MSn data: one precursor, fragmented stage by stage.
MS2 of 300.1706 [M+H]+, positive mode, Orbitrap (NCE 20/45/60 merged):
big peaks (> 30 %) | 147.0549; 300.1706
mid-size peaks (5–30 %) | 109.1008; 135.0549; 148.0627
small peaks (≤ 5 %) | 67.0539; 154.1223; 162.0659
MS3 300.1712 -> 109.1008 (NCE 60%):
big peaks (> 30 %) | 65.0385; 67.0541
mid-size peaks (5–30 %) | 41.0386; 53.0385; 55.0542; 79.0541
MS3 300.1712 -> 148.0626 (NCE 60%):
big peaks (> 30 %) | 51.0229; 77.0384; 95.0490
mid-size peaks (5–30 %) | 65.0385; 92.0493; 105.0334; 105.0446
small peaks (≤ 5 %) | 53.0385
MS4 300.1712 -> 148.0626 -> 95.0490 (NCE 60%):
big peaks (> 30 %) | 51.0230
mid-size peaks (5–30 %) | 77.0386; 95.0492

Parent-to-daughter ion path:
C17H22N3O2+ -(C9H9N3O2)-> C8H13+
C17H22N3O2+ -(C9H14NO)-> C8H8N2O+
Formula:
C17H21N3O2
Elucidated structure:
CC1(C(=O)NCc2ccc3oc(N)nc3c2)CC2CCC1C2
Name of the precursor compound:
N-[(2-amino-1,3-benzoxazol-5-yl)methyl]-2-methylbicyclo[2.2.1]heptane-2-carboxamide
